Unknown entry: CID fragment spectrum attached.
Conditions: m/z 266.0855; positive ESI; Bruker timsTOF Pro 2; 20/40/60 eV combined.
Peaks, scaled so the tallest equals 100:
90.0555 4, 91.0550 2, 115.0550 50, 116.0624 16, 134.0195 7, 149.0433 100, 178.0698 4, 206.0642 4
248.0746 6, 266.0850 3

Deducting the [M+H]+ adduct from the precursor gives 266.0855 - 1.0073 = 265.0782 Da.
Only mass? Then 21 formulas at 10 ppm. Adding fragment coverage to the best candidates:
C13H15NO3S +3.6 ppm, 100%
C11H12FN5S -5.7 ppm, 95%
C7H16N5O2PS +7.5 ppm, 100%
C8H15F4NO2S +8.5 ppm, 67%
Rather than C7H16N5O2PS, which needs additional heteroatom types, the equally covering C13H15NO3S is selected (+3.6 ppm, RDBE 7).
Main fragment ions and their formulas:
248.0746 C13H14NO2S+, loss of water (H2O)
178.0698 C10H12NS+, loss of C3H4O3
149.0433 C9H9S+, loss of C4H7NO3
134.0195 C8H6S+, loss of C5H10NO3
116.0624 C9H8+, loss of C4H8NO3S
115.0550 C9H7+, loss of C4H9NO3S
90.0555 C3H8NO2+, loss of C10H8OS
Annotation: O=C(O)CCNC(=O)C1SCCc2ccccc21, C13H15NO3S
